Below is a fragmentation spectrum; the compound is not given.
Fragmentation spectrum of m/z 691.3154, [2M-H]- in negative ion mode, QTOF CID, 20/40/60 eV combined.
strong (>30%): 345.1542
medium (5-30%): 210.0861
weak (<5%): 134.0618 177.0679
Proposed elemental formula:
C15H21F3N4O2
SMILES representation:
Cc1cc(C)c(CNC(=O)N2CCN(CC(F)(F)F)CC2)c(=O)[nH]1
